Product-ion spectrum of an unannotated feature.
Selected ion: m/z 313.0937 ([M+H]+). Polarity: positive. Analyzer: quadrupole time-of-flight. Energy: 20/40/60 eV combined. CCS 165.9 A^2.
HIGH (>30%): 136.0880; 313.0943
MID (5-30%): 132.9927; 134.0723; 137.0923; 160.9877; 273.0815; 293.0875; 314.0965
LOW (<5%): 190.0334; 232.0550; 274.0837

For [M+H]+ the neutral molecule weighs 313.0937 - 1.0073 = 312.0864.
Accurate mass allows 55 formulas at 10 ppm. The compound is C13H14F2N4OS (+2.5 ppm, 8 rings plus double bonds).
Fragments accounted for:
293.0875 C13H14FN4OS+, loss of hydrogen fluoride (FH)
273.0815 C13H13N4OS+, loss of F2H2
232.0550 C11H10N3OS+, loss of C2H5F2N
190.0334 C10H8NOS+, loss of C3H7F2N3
160.9877 C6H3F2OS+, loss of C7H12N4
132.9927 C5H3F2S+, loss of C8H12N4O
Structural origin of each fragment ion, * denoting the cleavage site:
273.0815 *C(*)c1sccc1C(=O)NC1CCc2nc(C)nn2C1
160.9877 *C(=O)c1ccsc1C(F)F
132.9927 *c1ccsc1C(F)F
Everything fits 2-(difluoromethyl)-N-{2-methyl-5H,6H,7H,8H-[1,2,4]triazolo[1,5-a]pyridin-6-yl}thiophene-3-carboxamide, C13H14F2N4OS, SMILES Cc1nc2n(n1)CC(NC(=O)c1ccsc1C(F)F)CC2.
